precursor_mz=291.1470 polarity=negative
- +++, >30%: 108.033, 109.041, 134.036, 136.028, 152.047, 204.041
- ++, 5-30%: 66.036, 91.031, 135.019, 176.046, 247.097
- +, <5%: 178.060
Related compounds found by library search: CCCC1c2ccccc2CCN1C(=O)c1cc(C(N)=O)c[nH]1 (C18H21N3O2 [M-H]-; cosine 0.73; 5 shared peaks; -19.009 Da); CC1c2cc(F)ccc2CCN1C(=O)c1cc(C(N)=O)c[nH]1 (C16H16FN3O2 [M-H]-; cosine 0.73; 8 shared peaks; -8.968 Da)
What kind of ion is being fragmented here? [M-H]-
Which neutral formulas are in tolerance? C14H20N4O3 (+2.5 ppm), C12H22F2N4S (+3.3 ppm), C14H28O2S2 (+4.1 ppm), C9H21ClN8O (+5.4 ppm), C13H24O7 (+7.1 ppm); 15 CHNOPSFCl formulas within 10 ppm
Chemical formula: C14H20N4O3
Which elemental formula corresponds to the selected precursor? C14H19N4O3-
Present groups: amide, lactam, piperazine
Proposed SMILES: CC(C)CC1C(=O)NCCN1C(=O)c1cc(C(N)=O)c[nH]1
Instrument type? Bruker timsTOF Pro 2
Energy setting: 40 eV
CCS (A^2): 174.1
